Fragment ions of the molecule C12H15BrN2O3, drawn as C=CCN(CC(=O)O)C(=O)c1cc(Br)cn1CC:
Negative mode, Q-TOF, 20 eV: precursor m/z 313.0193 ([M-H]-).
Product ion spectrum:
78.9188	156
96.0455	236
143.9460	999
171.9771	147
183.9771	53
200.9666	119
213.9877	57
227.9902	91
240.9988	310
255.0126	52
269.0295	422
313.0194	846
Ion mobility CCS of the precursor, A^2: 164.3
